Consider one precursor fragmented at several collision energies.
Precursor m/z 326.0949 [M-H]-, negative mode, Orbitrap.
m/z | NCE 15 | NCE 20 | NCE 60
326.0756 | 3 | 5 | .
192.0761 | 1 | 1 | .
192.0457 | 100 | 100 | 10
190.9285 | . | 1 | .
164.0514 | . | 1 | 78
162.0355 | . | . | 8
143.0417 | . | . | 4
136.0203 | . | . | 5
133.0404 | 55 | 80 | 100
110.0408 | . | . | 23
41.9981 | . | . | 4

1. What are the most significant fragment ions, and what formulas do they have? 164.0514 C9H7FNO-, 133.0404 C7H5N2O-, 110.0408 C6H5FN-
2. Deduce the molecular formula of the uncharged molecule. C17H14FN3O3
3. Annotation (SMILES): O=C(CCC(=O)Nc1noc2ccccc12)Nc1ccc(F)cc1
